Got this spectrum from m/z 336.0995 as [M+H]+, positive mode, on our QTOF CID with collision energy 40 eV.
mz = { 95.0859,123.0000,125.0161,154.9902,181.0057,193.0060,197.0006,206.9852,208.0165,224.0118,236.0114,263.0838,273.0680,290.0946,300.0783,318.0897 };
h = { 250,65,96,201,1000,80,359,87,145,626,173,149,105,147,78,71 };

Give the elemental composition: C17H18ClNO4. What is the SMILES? O=C(NCC1(O)CCCCC1)c1cc(=O)c2cc(Cl)ccc2o1.
